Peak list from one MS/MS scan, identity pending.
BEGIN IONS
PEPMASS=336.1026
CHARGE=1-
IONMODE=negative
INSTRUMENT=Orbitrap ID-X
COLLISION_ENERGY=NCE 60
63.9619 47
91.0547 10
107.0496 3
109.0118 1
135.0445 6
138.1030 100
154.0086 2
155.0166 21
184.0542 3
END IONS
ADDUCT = [M-H]-
PRECURSOR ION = C15H18N3O4S-
FORMULA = C15H19N3O4S
SMILES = Cc1ccc(S(=O)(=O)Nc2cc(C(C)(C)C)[nH]n2)cc1C(=O)O
NAME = 5-[(3-tert-butyl-1H-pyrazol-5-yl)sulfamoyl]-2-methylbenzoic acid
